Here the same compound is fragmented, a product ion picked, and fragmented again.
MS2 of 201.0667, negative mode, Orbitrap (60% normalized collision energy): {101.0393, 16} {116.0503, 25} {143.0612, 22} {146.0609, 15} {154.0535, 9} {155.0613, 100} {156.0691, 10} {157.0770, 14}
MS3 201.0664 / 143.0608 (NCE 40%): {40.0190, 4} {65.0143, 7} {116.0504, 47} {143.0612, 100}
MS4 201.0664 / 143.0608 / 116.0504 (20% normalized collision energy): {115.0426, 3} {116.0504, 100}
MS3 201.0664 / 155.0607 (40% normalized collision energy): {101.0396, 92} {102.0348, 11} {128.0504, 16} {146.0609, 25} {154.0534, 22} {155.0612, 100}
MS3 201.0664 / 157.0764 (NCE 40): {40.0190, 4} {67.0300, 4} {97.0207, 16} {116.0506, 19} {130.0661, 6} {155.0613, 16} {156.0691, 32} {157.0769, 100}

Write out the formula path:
C11H9N2O2-, minus C2H2O2 gives C9H7N2-, minus CHN gives C8H6N-
C11H9N2O2-, minus CH2O2 gives C10H7N2-
C11H9N2O2-, minus CO2 gives C10H9N2-
1. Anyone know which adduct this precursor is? [M-H]-
2. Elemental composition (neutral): C11H10N2O2
3. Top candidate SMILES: O=C(O)Cn1cncc1-c1ccccc1
